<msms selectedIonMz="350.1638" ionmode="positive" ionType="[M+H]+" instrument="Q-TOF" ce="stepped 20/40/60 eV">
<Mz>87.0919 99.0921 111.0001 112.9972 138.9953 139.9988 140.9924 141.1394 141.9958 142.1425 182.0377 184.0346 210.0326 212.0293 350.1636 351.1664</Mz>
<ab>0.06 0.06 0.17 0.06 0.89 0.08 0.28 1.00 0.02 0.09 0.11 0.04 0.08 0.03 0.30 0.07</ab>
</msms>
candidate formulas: C18H24ClN3O2 (+2.3 ppm), C12H26ClF2N3O4 (-4.2 ppm), C19H27NOS2 (+8.9 ppm), C23H24ClN (-9.2 ppm); 52 CHNOPSFCl formulas within 10 ppm
formula: C18H24ClN3O2
fragments: 210.0326 C10H9ClNO2+; 182.0377 C9H9ClNO+; 141.1394 C8H17N2+; 138.9953 C7H4ClO+; 111.0001 C6H4Cl+; 99.0921 C5H11N2+; 87.0919 C4H11N2+
name: 4-chloro-N-[1-(4-cyclobutylpiperazin-1-yl)-1-oxopropan-2-yl]benzamide
smiles: CC(NC(=O)c1ccc(Cl)cc1)C(=O)N1CCN(C2CCC2)CC1
